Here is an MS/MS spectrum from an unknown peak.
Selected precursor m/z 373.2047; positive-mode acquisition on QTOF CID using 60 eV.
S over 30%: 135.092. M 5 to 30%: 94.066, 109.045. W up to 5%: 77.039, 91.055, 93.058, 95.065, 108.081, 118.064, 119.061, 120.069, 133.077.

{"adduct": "[M+H]+", "formula": "C20H25FN4O2", "groups": "urea; benzene ring; pyrazole; aryl fluoride", "smiles": "Cn1ncc2c1CCCC2NC(=O)NC(c1ccc(F)cc1)C1CCCO1"}
